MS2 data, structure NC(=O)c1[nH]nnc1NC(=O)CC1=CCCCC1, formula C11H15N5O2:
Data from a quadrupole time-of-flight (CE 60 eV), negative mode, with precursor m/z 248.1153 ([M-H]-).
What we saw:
intense [over 30%]: 83.036
moderate [5 to 30%]: 93.034; 126.045
faint [up to 5%]: 133.067
Collision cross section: 168.7
